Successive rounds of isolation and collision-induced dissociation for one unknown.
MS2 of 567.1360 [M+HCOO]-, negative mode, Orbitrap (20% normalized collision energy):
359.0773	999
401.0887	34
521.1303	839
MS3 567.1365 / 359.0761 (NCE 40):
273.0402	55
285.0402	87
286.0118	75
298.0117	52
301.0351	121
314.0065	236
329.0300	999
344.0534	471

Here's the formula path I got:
C25H27O15-, minus C7H12O7 gives C18H15O8-
FORMULA: C24H26O13
CLASS: Isoflavonoids
NP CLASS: Shikimates and Phenylpropanoids / Isoflavonoids / Isoflavones
NAME: Iridin
SMILES: c1(OC2OC(CO)C(O)C(O)C2O)cc2occ(-c3cc(O)c(OC)c(OC)c3)c(=O)c2c(O)c1OC
